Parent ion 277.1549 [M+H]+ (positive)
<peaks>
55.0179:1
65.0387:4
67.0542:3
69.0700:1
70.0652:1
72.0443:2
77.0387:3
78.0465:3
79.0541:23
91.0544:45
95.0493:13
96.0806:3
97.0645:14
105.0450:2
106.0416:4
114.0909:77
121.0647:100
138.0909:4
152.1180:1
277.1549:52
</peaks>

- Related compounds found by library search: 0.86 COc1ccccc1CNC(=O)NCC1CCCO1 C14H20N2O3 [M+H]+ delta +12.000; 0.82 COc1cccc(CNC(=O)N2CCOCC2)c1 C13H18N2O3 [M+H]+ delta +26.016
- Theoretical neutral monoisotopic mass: 276.1474
- Which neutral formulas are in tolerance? C15H20N2O3 (+0.8 ppm), C8H20N8OS (-1.6 ppm), C12H21FN2O4 (-3.3 ppm), C10H21ClN6O (+3.9 ppm), C9H21N6O2P (+4.6 ppm); 6 CHNOPSFCl formulas within 5 ppm
- What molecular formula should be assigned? C15H20N2O3
- Precursor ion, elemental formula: C15H21N2O3+
- What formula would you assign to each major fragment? 121.0647 C8H9O+; 114.0909 C6H12NO+; 91.0544 C7H7+
- Motif-indicating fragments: 91.0544 = benzyl/tropylium, 77.0387 = phenyl
- Which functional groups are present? methoxy; urea; benzene ring
- Canonical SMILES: COc1cccc(CNC(=O)NC2CC3CCC2O3)c1
- Instrument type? Orbitrap ID-X
- Energy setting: merged NCE 20/30/60
